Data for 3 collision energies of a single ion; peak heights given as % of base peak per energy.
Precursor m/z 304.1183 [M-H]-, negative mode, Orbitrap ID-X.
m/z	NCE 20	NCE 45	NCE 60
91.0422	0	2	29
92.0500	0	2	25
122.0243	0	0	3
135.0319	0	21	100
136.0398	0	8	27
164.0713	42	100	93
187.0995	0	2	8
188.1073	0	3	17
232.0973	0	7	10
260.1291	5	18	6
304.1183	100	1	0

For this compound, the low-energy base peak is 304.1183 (C16H18NO5-) and the high-energy base peak is 135.0319 (C7H5NO2-).
Question: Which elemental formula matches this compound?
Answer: C16H19NO5
Question: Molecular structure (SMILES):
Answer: CCOC(=O)c1ccc(NC(=O)C2CCC(C(=O)O)C2)cc1
